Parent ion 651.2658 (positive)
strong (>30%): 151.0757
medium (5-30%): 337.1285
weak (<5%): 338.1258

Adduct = [2M+Na]+
Formula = C16H18N4O3
Precursor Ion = C32H36N8NaO6+
Fragments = 151.0757 C9H11O2+
Rdbe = 10
Groups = methoxy; benzene ring; pyrazole
Smiles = CCc1cc(-c2nc(Cc3ccc(OC)c(OC)c3)no2)n[nH]1
Name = 3-[(3,4-dimethoxyphenyl)methyl]-5-(5-ethyl-1H-pyrazol-3-yl)-1,2,4-oxadiazole
Instrument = Bruker timsTOF Pro 2
Collision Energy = 60 eV
Ccs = 238.0
